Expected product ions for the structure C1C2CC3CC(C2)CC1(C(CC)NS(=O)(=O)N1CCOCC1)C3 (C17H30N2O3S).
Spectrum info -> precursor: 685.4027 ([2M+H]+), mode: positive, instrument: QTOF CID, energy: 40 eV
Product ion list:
strong (>30%): 167.049 [C4H11N2O3S+] 343.205 [C17H31N2O3S+]
medium (5-30%): 135.117 [C10H15+] 150.023 [C4H8NO3S+]
weak (<5%): 168.048
